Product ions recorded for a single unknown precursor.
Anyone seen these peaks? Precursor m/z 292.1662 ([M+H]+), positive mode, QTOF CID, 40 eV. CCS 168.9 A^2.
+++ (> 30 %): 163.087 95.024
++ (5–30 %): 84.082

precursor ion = C15H22N3O3+
fragments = 163.087 C9H11N2O+; 95.024 C4H3N2O+; 84.082 C5H10N+
formula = C15H21N3O3
smiles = O=C(O)C1CCCCN1C(=O)c1ccn(C2CCCC2)n1
